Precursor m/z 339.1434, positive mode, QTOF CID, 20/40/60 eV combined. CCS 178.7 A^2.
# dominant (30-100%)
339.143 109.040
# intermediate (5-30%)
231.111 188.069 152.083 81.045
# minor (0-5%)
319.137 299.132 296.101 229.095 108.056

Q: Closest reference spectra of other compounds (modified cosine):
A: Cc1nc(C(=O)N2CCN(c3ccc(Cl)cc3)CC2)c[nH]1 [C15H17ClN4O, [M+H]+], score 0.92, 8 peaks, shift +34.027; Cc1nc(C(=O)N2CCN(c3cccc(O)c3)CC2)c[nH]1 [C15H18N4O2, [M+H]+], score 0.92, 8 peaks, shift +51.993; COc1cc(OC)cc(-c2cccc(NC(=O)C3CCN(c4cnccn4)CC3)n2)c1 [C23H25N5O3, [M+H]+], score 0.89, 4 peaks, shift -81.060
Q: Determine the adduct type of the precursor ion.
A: [M+H]+
Q: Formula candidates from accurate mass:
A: C12H23ClN4O5 (+1.3 ppm), C16H17F3N4O (+2.0 ppm), C9H14F4N10 (+6.6 ppm); 57 CHNOPSFCl formulas within 10 ppm
Q: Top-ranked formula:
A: C16H17F3N4O
Q: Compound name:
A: 1-(2-methyl-1H-imidazole-4-carbonyl)-4-[3-(trifluoromethyl)phenyl]piperazine
Q: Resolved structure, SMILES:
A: C1CN(C(=O)c2cnc(C)[nH]2)CCN1c1cccc(C(F)(F)F)c1
